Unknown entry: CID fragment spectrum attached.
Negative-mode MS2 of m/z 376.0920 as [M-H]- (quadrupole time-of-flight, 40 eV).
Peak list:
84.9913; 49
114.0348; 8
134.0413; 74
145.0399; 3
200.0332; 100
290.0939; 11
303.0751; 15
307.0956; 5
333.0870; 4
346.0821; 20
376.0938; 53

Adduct [M-H]- -> M = 376.0920 + 1.0073 = 377.0993 Da
130 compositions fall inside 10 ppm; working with C18H14F3N3O3 (+1.5 ppm; RDBE 12).
Proposed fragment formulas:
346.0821 C17H11F3N3O2-, loss of formaldehyde (CH2O)
333.0870 C17H12F3N2O2-, loss of isocyanic acid (CHNO)
307.0956 C17H13N3O3-, loss of CF3
290.0939 C17H12N3O2-, loss of CHF3O
200.0332 C9H5F3NO-, loss of C9H8N2O2
114.0348 C8H4N-, loss of C10H9F3N2O3
84.9913 CF3O-, loss of C17H13N3O2
Substructures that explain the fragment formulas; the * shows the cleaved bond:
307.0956 *Oc1cccc2[nH]c(C(=O)Nc3cnc4c(c3)COCC4)cc12
290.0939 *c1cccc2[nH]c(C(=O)Nc3cnc4c(c3)COCC4)cc12
200.0332 *c1cc2c(OC(F)(F)F)cccc2[nH]1
114.0348 *c1cc2c(*)cccc2[nH]1
Assigned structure c1ccc(OC(F)(F)F)c2cc(C(=O)Nc3cnc4c(c3)COCC4)[nH]c12; molecular formula C18H14F3N3O3.
